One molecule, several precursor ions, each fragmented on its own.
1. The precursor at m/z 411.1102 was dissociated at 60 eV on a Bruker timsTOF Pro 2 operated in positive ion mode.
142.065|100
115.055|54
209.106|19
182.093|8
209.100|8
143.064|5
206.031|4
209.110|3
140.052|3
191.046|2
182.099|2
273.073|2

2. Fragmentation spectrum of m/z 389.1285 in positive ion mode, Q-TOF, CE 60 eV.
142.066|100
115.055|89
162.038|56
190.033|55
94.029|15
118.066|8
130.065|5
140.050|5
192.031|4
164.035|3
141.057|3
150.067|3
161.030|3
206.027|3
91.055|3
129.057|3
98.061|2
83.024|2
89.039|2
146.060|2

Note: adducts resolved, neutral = 388.1210 from 411.1102 as [M+Na]+, 388.1212 from 389.1285 as [M+H]+.
1. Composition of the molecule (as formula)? C18H20N4O4S
2. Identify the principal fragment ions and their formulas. from the [M+H]+ precursor, 190.033 C10H8NOS+, 162.038 C9H8NS+, 142.066 C10H8N+, 130.065 C9H8N+, 94.029 C5H4NO+
3. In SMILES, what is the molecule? COC1CC(c2nc(C)no2)N(S(=O)(=O)c2cccc3cc(C)cnc23)C1
4. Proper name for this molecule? 8-{[(2R,4S)-4-methoxy-2-(3-methyl-1,2,4-oxadiazol-5-yl)pyrrolidin-1-yl]sulfonyl}-3-methylquinoline
